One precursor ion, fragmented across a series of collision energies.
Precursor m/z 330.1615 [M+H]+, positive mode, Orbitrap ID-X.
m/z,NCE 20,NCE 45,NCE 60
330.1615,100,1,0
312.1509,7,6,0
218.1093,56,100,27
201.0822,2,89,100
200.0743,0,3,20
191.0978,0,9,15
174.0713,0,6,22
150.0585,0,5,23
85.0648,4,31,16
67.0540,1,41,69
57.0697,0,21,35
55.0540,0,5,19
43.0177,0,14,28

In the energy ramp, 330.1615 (C18H21FN3O2+) starts as the base peak and 201.0822 (C12H10FN2+) ends as it.
fragments: 218.1093 C12H13FN3+, 201.0822 C12H10FN2+, 200.0743 C12H9FN2+, 85.0648 C5H9O+, 67.0540 C5H7+, 57.0697 C4H9+, 55.0540 C4H7+, 43.0177 C2H3O+
formula: C18H20FN3O2
smiles: O=C(Nc1nn(-c2ccc(F)cc2)c2c1CCC2)C1CCOCC1
